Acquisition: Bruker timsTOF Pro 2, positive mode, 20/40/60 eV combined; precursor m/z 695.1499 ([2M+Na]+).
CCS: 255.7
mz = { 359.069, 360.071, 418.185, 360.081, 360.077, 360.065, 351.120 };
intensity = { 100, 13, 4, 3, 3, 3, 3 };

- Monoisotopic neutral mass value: 336.0793
- Determine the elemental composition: C16H12N6OS
- Product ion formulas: 359.069 C16H12N6NaOS+
